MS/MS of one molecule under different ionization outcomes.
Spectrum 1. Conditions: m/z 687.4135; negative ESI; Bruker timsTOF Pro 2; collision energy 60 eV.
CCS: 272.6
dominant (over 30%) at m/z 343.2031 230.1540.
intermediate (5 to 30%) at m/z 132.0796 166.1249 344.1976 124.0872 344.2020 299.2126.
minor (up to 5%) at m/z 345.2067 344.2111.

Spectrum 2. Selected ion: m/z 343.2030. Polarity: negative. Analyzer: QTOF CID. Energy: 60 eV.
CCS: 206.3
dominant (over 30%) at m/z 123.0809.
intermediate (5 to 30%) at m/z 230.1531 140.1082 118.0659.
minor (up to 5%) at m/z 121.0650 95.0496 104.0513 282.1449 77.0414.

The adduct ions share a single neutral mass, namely 344.2104 from 687.4135 as [2M-H]-; 344.2103 from 343.2030 as [M-H]-.
{"formula": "C20H28N2O3", "fragments": "from the [M-H]- precursor, 140.1082 C8H14NO-; 123.0809 C8H11O-; 121.0650 C8H9O-; 118.0659 C8H8N-; 95.0496 C6H7O-", "smiles": "O=C(O)c1ccc(CN2CCN(C(=O)CC3CCCCC3)CC2)cc1"}
